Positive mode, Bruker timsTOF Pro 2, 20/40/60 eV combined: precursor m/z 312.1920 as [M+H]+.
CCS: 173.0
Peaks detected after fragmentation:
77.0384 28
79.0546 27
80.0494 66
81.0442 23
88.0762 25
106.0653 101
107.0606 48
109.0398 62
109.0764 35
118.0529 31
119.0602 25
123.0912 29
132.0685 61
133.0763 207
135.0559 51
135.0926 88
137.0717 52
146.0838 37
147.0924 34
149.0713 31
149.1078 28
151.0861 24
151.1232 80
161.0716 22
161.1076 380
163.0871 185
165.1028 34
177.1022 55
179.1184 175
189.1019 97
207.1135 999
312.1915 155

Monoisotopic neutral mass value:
311.1845
Loss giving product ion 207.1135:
C4H11NO2
What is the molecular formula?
C15H25N3O4
Anyone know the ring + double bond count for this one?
5
Enter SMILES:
CCn1cc(C(=O)N(C)CC(O)CO)c(C2CCOCC2)n1
